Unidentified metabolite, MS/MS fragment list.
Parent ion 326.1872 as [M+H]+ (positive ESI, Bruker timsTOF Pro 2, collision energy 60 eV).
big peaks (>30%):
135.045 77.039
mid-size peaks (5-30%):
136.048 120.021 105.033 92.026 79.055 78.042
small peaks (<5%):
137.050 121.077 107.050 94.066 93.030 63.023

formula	C19H23N3O2
smiles	COc1ccccc1C(=O)N(Cc1cccnc1)CC1CCNC1
